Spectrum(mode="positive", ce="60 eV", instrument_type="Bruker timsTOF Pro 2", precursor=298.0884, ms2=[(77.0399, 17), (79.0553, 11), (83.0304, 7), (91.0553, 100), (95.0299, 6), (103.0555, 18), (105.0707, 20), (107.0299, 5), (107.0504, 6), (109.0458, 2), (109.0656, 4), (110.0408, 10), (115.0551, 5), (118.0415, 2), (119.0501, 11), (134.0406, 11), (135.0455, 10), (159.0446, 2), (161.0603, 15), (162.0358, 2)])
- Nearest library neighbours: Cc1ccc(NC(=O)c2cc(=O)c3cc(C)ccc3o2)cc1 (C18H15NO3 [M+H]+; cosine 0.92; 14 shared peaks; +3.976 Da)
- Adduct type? [M+H]+
- Which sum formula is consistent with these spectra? C17H12FNO3
- Fragment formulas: 110.0408 C6H5FN+; 95.0299 C6H4F+
- Notes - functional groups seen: amide, benzene ring, aryl fluoride
- SMILES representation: Cc1ccc2oc(C(=O)Nc3ccc(F)cc3)cc(=O)c2c1
